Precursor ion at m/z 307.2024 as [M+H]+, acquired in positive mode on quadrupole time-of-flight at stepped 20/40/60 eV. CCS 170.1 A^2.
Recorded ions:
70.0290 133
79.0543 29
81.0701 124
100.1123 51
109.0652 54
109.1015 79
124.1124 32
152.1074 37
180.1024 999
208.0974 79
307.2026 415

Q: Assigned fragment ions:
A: 208.0974 C11H14NO3+; 180.1024 C10H14NO2+; 109.0652 C7H9O+; 81.0701 C6H9+; 70.0290 C3H4NO+
Q: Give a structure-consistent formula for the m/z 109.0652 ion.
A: C7H9O+
Q: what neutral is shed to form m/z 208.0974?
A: C6H13N
Q: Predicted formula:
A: C17H26N2O3
Q: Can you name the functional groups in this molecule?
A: amide, imide
Q: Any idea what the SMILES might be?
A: O=C1C2CCCCC2C(=O)N1C(C)C(=O)N(CC)CC(=C)C
